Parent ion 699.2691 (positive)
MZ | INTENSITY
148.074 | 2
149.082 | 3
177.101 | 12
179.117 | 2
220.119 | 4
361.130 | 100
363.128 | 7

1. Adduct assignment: [2M+Na]+
2. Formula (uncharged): C17H23ClN2O3
3. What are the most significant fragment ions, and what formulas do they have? 177.101 C8H14N2NaO+
4. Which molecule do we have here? 3-{1-[2-(3-chloro-2-methylphenoxy)acetyl]piperidin-3-yl}propanamide
5. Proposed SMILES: Cc1c(Cl)cccc1OCC(=O)N1CCCC(CCC(N)=O)C1
6. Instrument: Bruker timsTOF Pro 2
7. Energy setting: 60 eV
8. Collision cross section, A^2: 247.4
